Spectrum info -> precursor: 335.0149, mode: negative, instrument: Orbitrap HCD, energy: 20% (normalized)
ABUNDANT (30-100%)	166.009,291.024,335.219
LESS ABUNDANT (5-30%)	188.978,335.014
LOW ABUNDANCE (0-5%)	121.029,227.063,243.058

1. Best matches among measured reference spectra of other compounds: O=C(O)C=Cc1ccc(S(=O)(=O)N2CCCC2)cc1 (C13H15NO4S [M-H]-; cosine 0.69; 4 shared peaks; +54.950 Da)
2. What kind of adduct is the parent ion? [M-H]-
3. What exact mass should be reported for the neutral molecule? 336.0223
4. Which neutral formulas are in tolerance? C16H13ClO4S (-0.4 ppm), C10H5F5N6S (+1.5 ppm), C14H9FN2O5S (+1.7 ppm), C17H5F5O2 (+3.6 ppm); 56 CHNOPSFCl formulas within 5 ppm
5. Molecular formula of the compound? C16H13ClO4S
